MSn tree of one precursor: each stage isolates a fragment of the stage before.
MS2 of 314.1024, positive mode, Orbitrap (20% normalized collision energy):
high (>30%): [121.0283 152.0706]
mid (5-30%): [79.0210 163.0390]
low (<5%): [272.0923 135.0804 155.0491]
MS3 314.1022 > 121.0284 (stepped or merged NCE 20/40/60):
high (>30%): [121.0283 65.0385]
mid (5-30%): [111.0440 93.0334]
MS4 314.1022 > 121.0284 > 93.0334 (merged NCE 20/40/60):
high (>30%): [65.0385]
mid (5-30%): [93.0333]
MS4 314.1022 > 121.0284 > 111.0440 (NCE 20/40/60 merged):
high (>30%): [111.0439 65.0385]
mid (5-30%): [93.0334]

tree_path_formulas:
C17H16NO5+ -(C10H11NO3)-> C7H5O2+ -(CO)-> C6H5O+
Adduct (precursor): [M+H]+. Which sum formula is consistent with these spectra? C17H15NO5. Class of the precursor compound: Phenylpropanoids and polyketides / Depsides and depsidones. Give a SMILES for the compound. CC(=O)Nc1ccc(OC(=O)c2ccccc2OC(C)=O)cc1. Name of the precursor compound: Benorilate.
